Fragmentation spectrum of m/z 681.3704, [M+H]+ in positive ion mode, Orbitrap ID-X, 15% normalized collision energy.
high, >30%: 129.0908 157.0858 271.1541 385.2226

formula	C32H56O15
fragments	385.2226 C20H33O7+, 271.1541 C14H23O5+, 157.0858 C8H13O3+, 129.0908 C7H13O2+
smiles	C(OC(=O)C(OC(=O)C(OC(=O)C(OC(C)=O)C(C)CC)C(C)CC)C(C)CC)(C(=O)OCC(O)C(O)C(O)C(O)CO)C(C)CC
